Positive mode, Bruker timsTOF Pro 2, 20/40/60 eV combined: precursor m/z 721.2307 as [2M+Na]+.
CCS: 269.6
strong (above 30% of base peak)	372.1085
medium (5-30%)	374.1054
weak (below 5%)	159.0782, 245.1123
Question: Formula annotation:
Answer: C17H20ClN3O3
Question: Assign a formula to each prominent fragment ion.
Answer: 372.1085 C17H20ClN3NaO3+
Question: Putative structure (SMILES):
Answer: COC(=O)C1CCc2nnc(C(C)Oc3cccc(Cl)c3)n2CC1
